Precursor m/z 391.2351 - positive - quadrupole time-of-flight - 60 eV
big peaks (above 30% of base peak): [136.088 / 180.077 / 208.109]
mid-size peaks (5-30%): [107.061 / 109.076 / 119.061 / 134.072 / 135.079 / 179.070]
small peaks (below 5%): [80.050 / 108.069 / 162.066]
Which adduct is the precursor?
[M+H]+
Molecular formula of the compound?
C20H30N4O4
Predicted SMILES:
CCOC(=O)N1CCc2nn(CC(=O)NC3CCCCCCC3)c(=O)cc2C1
